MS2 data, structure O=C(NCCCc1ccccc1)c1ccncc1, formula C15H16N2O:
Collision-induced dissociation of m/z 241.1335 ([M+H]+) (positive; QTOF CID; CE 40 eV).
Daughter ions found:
80.0503 <1000>, 79.0424 <701>, 93.0579 <627>, 123.0559 <548>, 96.0450 <495>, 95.0606 <212>, 106.0654 <194>, 107.0375 <151>
